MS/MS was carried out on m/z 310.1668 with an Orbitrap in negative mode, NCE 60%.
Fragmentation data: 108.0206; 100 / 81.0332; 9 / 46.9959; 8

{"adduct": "[M-H]-", "neutral_mass": "311.1746", "formula": "C17H21N5O", "name": "rac-(1R,5R,6S)-6-amino-N-{1-[(pyridin-3-yl)methyl]-1H-pyrazol-4-yl}bicyclo[3.2.0]heptane-3-carboxamide", "smiles": "NC1CC2CC(C(=O)Nc3cnn(Cc4cccnc4)c3)CC12"}
